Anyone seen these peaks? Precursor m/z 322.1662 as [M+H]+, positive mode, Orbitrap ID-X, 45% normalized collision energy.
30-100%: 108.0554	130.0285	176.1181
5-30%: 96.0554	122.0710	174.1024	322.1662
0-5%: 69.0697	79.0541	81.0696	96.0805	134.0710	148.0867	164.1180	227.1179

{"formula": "C18H19N5O", "smiles": "c1cc(C#N)ccc1C(=O)NCC1CCN(c2ncccn2)CC1"}
